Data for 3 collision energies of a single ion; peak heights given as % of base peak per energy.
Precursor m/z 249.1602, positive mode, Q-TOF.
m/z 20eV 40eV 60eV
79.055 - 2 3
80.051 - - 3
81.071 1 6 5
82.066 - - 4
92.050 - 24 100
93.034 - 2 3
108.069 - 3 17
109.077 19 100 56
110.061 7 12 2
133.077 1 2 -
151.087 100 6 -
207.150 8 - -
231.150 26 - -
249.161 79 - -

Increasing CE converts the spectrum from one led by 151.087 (C8H11N2O+) to one led by 92.050 (C6H6N+).
- What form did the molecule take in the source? [M+H]+
- Identify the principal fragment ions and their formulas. 231.150 C14H19N2O+, 151.087 C8H11N2O+, 109.077 C6H9N2+, 108.069 C6H8N2+, 92.050 C6H6N+
- Top-ranked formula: C14H20N2O2
- Enter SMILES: N(C(C)=O)c1cccc(NC(=O)CCC(C)C)c1
